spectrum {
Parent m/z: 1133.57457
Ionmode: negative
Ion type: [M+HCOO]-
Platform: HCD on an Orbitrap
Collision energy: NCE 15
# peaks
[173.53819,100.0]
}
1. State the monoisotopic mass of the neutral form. 1088.5767
2. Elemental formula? C54H88O22
